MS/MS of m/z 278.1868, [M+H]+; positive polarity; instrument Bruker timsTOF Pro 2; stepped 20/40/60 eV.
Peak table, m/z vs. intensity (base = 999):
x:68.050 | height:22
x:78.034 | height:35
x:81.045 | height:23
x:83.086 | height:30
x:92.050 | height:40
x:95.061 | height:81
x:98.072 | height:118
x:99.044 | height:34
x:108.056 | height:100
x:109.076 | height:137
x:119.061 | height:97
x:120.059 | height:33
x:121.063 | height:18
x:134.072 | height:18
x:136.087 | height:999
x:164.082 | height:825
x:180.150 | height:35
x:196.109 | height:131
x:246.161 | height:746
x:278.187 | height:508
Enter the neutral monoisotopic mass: 277.1790. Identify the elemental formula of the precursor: C15H24N3O2+. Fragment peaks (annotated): 246.161 C14H20N3O+, 196.109 C9H14N3O2+, 164.082 C8H10N3O+, 136.087 C7H10N3+, 119.061 C7H7N2+, 109.076 C6H9N2+, 108.056 C5H6N3+, 98.072 C4H8N3+. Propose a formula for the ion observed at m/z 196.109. C9H14N3O2+. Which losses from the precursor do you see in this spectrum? CH4O (methanol) to 246.161. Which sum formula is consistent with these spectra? C15H23N3O2. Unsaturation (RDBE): 6. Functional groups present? amide; methoxy; pyrazole. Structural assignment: COC1CC1C(=O)Nc1cc(C)n(C2CCCCC2)n1.
